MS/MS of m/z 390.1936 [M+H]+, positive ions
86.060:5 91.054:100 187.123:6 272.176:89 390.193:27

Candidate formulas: C12H32N5O5PS (+0.4 ppm), C22H23N5O2 (+3.0 ppm), C16H28ClN5O4 (+8.6 ppm), C16H28FN5O3S (-8.6 ppm); 79 CHNOPSFCl formulas within 10 ppm
Top-ranked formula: C22H23N5O2
Tentative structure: Cc1nn(Cc2ccccc2)c(C)c1C1COCCN1C(=O)c1ccc(C#N)[nH]1
Instrument: Bruker timsTOF Pro 2
Which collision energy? 20/40/60 eV combined
Collision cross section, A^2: 200.5
